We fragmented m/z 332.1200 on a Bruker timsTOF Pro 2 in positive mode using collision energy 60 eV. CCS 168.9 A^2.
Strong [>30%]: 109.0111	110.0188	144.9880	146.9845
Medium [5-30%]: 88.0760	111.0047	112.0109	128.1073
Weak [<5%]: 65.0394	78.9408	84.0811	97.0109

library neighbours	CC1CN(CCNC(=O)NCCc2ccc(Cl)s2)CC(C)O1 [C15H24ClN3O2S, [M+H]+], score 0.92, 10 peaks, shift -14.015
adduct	[M+H]+
neutral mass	331.1121
candidate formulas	C14H22ClN3O2S (+1.8 ppm), C12H27ClNO3PS (-3.2 ppm), C10H15F2N9S (-3.6 ppm), C13H11F2N9 (+6.6 ppm); 60 CHNOPSFCl formulas within 10 ppm
formula	C14H22ClN3O2S
fragments	144.9880 C6H6ClS+, 128.1073 C7H14NO+, 110.0188 C6H6S+, 109.0111 C6H5S+, 97.0109 C5H5S+, 88.0760 C4H10NO+, 84.0811 C5H10N+, 65.0394 C5H5+
rdbe	5
smiles	CC(CNC(=O)NCCc1ccc(Cl)s1)N1CCOCC1
